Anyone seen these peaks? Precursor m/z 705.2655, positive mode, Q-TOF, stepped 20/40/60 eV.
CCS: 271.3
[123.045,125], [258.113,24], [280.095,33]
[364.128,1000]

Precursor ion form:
[2M+Na]+
What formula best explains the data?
C18H19N3O4
What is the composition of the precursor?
C36H38N6NaO8+
Connectivity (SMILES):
COc1ccccc1C(NC(=O)c1cc(C)oc1C)c1noc(C)n1
